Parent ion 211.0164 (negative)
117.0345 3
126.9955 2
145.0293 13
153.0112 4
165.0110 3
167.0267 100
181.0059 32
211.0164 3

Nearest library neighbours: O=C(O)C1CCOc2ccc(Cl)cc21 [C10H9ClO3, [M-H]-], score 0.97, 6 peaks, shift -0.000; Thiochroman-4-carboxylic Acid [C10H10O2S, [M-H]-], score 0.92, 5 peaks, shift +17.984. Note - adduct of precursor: [M-H]-. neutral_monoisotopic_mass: 212.0240. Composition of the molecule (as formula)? C10H9ClO3. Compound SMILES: O=C(O)C1CCOc2c(Cl)cccc21. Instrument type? Orbitrap ID-X. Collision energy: NCE 15.
